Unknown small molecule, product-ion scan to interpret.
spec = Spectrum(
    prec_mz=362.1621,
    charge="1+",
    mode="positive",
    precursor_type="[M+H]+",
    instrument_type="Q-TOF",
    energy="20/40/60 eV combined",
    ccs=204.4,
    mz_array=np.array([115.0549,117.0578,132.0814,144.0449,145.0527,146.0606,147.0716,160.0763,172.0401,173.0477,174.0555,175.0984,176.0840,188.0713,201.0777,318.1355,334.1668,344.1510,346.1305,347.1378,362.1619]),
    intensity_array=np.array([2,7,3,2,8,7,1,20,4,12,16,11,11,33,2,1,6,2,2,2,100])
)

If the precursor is [M+H]+, then M = 362.1621 - 1.0073 = 361.1548 Da.
There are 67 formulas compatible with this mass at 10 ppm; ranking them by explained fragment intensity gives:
C17H20FN5O3 -0.5 ppm, 99%
C18H24N3O3P -2.0 ppm, 99%
C19H24ClN3O2 -2.4 ppm, 99%
C20H19N5O2 +2.6 ppm, 99%
Result: C20H19N5O2 (+2.6 ppm, RDBE 14). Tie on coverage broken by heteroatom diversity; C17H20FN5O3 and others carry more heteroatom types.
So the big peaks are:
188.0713 C11H10NO2+, loss of C9H10N4
175.0984 C9H11N4+, loss of C11H9NO2
174.0555 C10H8NO2+, loss of C10H12N4
160.0763 C10H10NO+, loss of C10H10N4O
146.0606 C9H8NO+, loss of C11H12N4O
Give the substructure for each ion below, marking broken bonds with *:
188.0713 *C(=O)c1ccc2c(c1)C(C)(C)C(=O)N2
175.0984 *Nc1ccc(-c2nc(C)n[nH]2)cc1
160.0763 *c1ccc2c(c1)C(C)(C)C(=O)N2
Hence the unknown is c1cc(NC(=O)c2ccc3c(c2)C(C)(C)C(=O)N3)ccc1-c1nc(C)n[nH]1, corresponding to C20H19N5O2.
